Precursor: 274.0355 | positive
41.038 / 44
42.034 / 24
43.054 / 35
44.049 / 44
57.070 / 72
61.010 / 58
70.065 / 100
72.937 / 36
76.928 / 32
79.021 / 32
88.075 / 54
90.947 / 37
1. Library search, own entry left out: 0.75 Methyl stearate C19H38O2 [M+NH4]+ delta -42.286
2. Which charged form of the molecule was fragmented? [M+Na]+
3. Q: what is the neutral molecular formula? C11H10ClN3O2
4. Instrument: Orbitrap ID-X
5. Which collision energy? NCE 60
